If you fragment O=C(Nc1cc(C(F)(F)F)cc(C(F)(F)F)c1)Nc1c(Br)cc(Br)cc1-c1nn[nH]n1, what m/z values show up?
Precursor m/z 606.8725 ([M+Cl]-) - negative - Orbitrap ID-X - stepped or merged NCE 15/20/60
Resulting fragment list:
ion at 78.918, 90 (Br-)
ion at 315.882, 100 (C7H4Br2N5-)
ion at 570.894, 5 (C16H7Br2F6N6O-)
